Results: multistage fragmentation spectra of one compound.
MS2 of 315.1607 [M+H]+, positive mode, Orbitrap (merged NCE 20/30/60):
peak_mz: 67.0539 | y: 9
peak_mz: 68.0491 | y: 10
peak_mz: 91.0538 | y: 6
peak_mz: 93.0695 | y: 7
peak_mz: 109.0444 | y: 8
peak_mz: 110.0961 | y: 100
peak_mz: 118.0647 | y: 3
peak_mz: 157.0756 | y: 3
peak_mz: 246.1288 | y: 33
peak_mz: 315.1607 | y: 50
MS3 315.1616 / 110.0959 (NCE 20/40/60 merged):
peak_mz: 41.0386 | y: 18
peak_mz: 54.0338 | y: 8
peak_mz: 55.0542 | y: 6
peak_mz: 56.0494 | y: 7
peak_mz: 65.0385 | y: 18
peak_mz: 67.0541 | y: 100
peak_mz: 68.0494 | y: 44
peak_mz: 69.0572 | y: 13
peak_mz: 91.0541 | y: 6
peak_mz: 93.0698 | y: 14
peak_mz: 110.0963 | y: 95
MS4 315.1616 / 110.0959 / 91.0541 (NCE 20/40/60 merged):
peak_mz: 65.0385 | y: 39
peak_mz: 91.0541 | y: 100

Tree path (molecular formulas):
C17H20FN4O+, minus C10H8FN3O gives C7H12N+, minus H5N gives C7H7+
FORMULA: C17H19FN4O
SMILES: O=C(Cc1ccc(F)cc1)N1C2CCC1CC(n1cncn1)C2
